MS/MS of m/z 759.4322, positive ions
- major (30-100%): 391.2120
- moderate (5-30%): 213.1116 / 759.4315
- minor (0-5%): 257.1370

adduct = [2M+Na]+
formula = C21H28N4O2
fragments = 213.1116 C10H14N4Na+
smiles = Cc1cc(C)c(OCC(=O)N2CCCC(c3n[nH]c(C4CC4)n3)C2)c(C)c1
name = 1-[3-(5-cyclopropyl-1H-1,2,4-triazol-3-yl)piperidin-1-yl]-2-(2,4,6-trimethylphenoxy)ethan-1-one
instrument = Bruker timsTOF Pro 2
collision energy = stepped 20/40/60 eV
ccs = 271.3
